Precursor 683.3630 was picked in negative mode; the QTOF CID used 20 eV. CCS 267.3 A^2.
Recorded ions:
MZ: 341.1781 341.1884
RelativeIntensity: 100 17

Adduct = [2M-H]-
Formula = C19H23FN4O
Fragments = 341.1781 C19H22FN4O-
